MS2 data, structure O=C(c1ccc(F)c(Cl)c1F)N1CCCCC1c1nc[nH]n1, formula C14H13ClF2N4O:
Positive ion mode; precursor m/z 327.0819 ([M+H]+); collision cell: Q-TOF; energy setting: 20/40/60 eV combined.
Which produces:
m/z=174.9776 | ab=999 | id=C7H2ClF2O+
m/z=327.0823 | ab=576 | id=C14H14ClF2N4O+
m/z=146.9817 | ab=230 | id=C6H2ClF2+
m/z=136.0879 | ab=123
m/z=258.0499 | ab=55 | id=C12H11ClF2NO+
m/z=96.9845 | ab=44
m/z=84.0814 | ab=39 | id=C5H10N+
m/z=112.0127 | ab=27 | id=C6H2F2+
CCS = 170.6
